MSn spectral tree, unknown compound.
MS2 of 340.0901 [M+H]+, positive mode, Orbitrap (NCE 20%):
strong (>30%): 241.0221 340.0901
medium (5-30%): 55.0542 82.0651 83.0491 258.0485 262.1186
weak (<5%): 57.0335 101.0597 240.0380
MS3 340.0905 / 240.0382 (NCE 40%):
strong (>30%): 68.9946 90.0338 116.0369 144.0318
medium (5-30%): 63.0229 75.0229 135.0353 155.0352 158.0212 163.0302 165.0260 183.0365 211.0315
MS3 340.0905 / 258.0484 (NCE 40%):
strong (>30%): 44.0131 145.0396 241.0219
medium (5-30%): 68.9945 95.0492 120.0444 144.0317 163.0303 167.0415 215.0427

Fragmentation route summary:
C15H13F3N3O3+, minus C5H8O2 gives C10H5F3N3O+
C15H13F3N3O3+, minus C5H6O gives C10H7F3N3O2+
Assigned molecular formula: C15H12F3N3O3. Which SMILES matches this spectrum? O=C(c1cccc(-c2noc(C(F)(F)F)n2)c1)N1C2COCC1C2.
